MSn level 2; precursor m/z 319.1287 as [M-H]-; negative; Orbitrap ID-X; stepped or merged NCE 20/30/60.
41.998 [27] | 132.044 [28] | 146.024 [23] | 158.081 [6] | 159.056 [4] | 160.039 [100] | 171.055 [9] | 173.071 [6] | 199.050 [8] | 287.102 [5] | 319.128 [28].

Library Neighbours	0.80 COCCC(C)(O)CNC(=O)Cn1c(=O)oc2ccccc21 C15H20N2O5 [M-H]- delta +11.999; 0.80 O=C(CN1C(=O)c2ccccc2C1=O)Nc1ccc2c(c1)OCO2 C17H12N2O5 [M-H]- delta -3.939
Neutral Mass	320.1372
Formula	C16H20N2O5
Precursor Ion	C16H19N2O5-
Fragments	199.050 C11H7N2O2-; 173.071 C10H9N2O-; 171.055 C10H7N2O-; 160.039 C9H6NO2-; 158.081 C7H12NO3-; 146.024 C8H4NO2-; 132.044 C8H6NO-; 41.998 CNO-
Smiles	COCCC(C)(O)CNC(=O)CN1C(=O)c2ccccc2C1=O
